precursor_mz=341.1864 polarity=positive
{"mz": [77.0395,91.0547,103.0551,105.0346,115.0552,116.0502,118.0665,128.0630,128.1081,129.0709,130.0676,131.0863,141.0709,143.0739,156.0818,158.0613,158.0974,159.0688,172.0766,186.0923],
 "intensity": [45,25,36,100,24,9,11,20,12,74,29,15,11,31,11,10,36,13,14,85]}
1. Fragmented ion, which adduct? [M+H]+
2. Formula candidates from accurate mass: C13H30ClN4O2P (-1.1 ppm), C20H24N2O3 (+1.3 ppm), C10H22F6N6 (-5.6 ppm), C20H24F4 (-6.7 ppm), C13H29N2O6P (+8.2 ppm); 42 CHNOPSFCl formulas within 10 ppm
3. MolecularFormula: C20H24N2O3
4. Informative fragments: 77.0395 = phenyl
5. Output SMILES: O=C(CCCc1ncc(-c2ccccc2)o1)N1CCC2(CCOC2)C1
6. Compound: 1-{2-oxa-7-azaspiro[4.4]nonan-7-yl}-4-(5-phenyl-1,3-oxazol-2-yl)butan-1-one
7. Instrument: Bruker timsTOF Pro 2
8. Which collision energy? 60 eV
9. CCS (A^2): 190.2
